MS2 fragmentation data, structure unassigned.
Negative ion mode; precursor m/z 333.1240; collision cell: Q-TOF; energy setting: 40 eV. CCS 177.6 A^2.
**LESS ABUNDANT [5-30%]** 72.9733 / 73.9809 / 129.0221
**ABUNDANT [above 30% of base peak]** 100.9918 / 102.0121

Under [M-H]-, neutral M equals 333.1240 + 1.0073 = 334.1313 Da.
Within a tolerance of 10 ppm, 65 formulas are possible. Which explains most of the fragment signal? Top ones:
C15H19ClN6O +1.2 ppm, 100%
C14H19N6O2P +1.7 ppm, 100%
C15H27ClN2S2 +2.6 ppm, 100%
Explained-intensity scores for C15H19ClN6O and C14H19N6O2P are indistinguishable; the molecular formula is C15H19ClN6O (+1.2 ppm, RDBE 9).
Explaining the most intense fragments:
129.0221 C5H6ClN2-, loss of C10H12N4O
100.9918 C3H2ClN2-, loss of C12H16N4O
Each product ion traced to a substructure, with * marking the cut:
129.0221 *c1c(Cl)cnn1CC
100.9918 *c1c(Cl)cnn1*
Candidate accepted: Clc1cnn(CC)c1C(=O)NC1CCCN(c2cccnn2)C1, C15H19ClN6O.
